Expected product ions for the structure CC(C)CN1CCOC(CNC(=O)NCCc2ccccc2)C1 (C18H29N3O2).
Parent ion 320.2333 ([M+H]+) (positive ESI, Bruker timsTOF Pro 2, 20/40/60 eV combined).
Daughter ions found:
m/z 199.1449 intensidad 1.000
m/z 320.2337 intensidad 0.279
m/z 173.1657 intensidad 0.238
m/z 156.1392 intensidad 0.232
m/z 105.0707 intensidad 0.098
m/z 130.1235 intensidad 0.072
m/z 143.0824 intensidad 0.066
m/z 100.0764 intensidad 0.060
m/z 98.0608 intensidad 0.058
m/z 88.0758 intensidad 0.036
m/z 74.0605 intensidad 0.032
m/z 154.1230 intensidad 0.030
m/z 144.1390 intensidad 0.030
Ion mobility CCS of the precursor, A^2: 177.0
